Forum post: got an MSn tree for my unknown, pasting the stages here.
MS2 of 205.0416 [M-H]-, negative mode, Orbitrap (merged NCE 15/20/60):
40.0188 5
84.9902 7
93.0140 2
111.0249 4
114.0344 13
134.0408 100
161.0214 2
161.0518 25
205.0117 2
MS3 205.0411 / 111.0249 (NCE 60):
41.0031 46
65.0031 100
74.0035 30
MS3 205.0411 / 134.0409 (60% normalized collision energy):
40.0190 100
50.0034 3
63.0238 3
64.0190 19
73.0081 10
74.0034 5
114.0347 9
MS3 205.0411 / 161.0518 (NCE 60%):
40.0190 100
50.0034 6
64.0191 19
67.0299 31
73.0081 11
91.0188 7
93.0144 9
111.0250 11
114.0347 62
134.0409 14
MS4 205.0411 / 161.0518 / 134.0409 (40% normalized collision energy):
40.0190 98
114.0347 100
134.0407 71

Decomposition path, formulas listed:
C10H6FN2O2-, minus C4H2N2O gives C6H4FO-
C10H6FN2O2-, minus CO2 gives C9H6FN2-, minus CHN gives C8H5FN-
{"formula": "C10H7FN2O2", "smiles": "O=C(O)c1c(F)cccc1-n1cccn1"}
